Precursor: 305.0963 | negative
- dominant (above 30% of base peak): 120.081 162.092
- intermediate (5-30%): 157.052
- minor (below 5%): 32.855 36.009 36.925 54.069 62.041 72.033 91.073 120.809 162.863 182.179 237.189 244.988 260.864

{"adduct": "[M-H]-", "formula": "C15H18N2O3S", "rdbe": "8", "smiles": "Cc1cc(CS(=O)CC(=O)Nc2c(C)cccc2C)no1", "instrument": "Bruker timsTOF Pro 2", "collision_energy": "stepped 20/40/60 eV", "ccs": "182.3"}
